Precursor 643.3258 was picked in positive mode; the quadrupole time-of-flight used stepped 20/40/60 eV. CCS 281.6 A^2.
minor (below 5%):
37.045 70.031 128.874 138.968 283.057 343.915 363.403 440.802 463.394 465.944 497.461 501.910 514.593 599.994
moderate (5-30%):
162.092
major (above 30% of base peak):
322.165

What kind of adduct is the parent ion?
[2M+H]+
Composition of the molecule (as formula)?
C18H19N5O
Structure, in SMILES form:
c1(N(C)CC)ccc(C(=O)Nc2cccc(-n3cnnc3)c2)cc1
Identity:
4-[ethyl(methyl)amino]-N-[3-(4H-1,2,4-triazol-4-yl)phenyl]benzamide
